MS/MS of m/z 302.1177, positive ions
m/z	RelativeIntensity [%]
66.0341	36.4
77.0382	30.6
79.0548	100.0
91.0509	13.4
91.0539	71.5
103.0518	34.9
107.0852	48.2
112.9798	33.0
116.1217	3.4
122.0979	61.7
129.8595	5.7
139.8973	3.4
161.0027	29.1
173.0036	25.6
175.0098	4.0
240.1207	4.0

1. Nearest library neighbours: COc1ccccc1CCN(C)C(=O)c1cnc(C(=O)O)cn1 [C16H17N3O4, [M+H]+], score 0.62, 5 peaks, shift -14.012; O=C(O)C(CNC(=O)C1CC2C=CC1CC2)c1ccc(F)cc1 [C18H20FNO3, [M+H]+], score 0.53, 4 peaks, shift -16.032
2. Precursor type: [M+H]+
3. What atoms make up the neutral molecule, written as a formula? C12H19N3O4S
4. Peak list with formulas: 161.0027 C4H5N2O3S+; 122.0979 C8H12N+; 112.9798 C3HN2OS+; 107.0852 C8H11+; 91.0539 C7H7+; 79.0548 C6H7+; 77.0382 C6H5+; 66.0341 C4H4N+
5. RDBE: 5
6. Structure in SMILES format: Cc1onc(N)c1S(=O)(=O)NCCC1CC2CCC1O2
7. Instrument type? Bruker timsTOF Pro 2
8. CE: 60 eV
9. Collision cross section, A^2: 193.6
